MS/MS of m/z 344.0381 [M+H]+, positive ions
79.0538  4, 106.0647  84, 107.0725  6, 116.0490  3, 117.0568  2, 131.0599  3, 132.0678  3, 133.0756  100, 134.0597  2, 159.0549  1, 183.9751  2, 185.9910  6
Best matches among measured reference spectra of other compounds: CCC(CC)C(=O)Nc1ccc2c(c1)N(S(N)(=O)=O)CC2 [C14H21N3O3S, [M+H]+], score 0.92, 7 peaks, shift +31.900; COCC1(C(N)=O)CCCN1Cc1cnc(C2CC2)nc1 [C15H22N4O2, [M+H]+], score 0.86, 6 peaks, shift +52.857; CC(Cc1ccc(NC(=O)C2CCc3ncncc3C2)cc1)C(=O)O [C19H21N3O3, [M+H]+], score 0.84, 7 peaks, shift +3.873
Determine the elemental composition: C16H14BrN3O
Please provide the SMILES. Cc1cc(Br)ccc1NC(=O)Nc1c[nH]c2ccccc12
Instrument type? Orbitrap ID-X
Which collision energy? 60% (normalized)
